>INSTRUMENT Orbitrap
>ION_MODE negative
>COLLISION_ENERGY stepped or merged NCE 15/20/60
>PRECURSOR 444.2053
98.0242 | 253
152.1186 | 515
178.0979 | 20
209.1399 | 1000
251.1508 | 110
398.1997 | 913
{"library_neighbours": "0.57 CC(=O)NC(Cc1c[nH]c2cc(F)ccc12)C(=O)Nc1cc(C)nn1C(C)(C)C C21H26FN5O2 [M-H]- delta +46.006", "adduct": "[M+HCOO]-", "neutral_mass": "399.2071", "candidate_formulas": "C21H26FN5O2 (+0.1 ppm), C17H31F2NO7 (+0.6 ppm), C16H27ClFN9 (+2.3 ppm), C15H32Cl2FN7 (-2.3 ppm), C16H26F5N5O (+3.4 ppm); 31 CHNOPSFCl formulas within 5 ppm", "formula": "C21H26FN5O2", "rdbe": "11", "smiles": "CC(C)(C)Cc1cc(NC(=O)C(Cc2c[nH]c3cc(F)ccc23)NC(C)=O)n[nH]1"}
